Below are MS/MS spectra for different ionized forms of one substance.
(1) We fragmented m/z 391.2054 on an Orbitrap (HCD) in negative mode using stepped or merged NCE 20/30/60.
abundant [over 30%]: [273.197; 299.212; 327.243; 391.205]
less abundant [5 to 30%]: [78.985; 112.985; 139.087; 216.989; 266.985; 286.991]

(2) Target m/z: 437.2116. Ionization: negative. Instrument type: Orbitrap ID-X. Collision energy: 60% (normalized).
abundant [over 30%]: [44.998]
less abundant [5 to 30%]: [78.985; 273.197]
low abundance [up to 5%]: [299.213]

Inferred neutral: 392.2127 from 391.2054 as [M-H]-; 392.2134 from 437.2116 as [M+HCOO]-
Formula	C21H32N2O3S
Fragments	from the [M-H]- precursor, 327.243 C21H31N2O-, 299.212 C19H27N2O-, 273.197 C17H25N2O-, 139.087 C7H11N2O-, 78.985 CH3O2S-
Smiles	CC(C)(C)c1ccc(C2(NC(=O)CN3CCS(=O)(=O)CC3)CCCC2)cc1
